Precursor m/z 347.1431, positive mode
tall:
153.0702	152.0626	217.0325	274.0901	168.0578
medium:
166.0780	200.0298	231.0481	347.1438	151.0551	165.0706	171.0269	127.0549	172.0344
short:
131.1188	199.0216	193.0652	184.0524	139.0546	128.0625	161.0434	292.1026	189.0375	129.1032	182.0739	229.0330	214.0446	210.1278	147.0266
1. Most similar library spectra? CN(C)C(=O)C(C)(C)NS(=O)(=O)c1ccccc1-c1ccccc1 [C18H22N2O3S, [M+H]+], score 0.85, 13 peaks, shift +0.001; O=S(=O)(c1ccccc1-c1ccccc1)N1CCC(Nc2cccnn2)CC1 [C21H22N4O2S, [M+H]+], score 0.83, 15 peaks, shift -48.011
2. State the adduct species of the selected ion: [M+H]+
3. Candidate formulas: C26H18O (+0.2 ppm), C18H19F5O (+0.6 ppm), C18H22N2O3S (+2.1 ppm), C16H27O4PS (-2.7 ppm); 79 CHNOPSFCl formulas within 10 ppm
4. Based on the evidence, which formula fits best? C18H22N2O3S
5. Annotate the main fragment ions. 274.0901 C15H16NO2S+; 231.0481 C13H11O2S+; 217.0325 C12H9O2S+; 200.0298 C12H8OS+; 171.0269 C11H7S+; 153.0702 C12H9+; 152.0626 C12H8+; 151.0551 C12H7+
6. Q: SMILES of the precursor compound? c1cccc(-c2ccccc2S(=O)(=O)N(CC)CC(=O)NCC)c1
7. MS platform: Bruker timsTOF Pro 2
8. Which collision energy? stepped 20/40/60 eV
9. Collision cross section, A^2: 174.2
